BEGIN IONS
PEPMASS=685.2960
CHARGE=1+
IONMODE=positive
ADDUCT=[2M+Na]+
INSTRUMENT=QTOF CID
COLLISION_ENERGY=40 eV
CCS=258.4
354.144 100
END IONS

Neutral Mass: 331.1532
Formula: C17H21N3O4
Fragments: 354.144 C17H21N3NaO4+
